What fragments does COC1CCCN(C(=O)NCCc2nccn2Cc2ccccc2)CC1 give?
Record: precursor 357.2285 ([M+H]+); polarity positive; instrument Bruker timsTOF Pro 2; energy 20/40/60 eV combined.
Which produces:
**Abundant [above 30% of base peak]** 91.055 228.114
**Less abundant [5-30%]** 130.123 357.229
**Low abundance [below 5%]** 98.097
